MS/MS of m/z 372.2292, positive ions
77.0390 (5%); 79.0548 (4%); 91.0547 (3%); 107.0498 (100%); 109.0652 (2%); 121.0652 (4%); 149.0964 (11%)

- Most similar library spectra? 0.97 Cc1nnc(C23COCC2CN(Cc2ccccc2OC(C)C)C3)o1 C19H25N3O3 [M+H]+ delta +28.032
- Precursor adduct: [M+H]+
- Which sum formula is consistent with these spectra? C21H29N3O3
- Which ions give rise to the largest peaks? 149.0964 C10H13O+, 121.0652 C8H9O+, 107.0498 C7H7O+, 79.0548 C6H7+, 77.0390 C6H5+
- Which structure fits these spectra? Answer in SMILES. COC1(c2nc(C3CC3)no2)CCN(Cc2ccccc2OC(C)C)CC1
- MS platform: Bruker timsTOF Pro 2
- Collision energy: 40 eV
- Collision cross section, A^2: 194.7
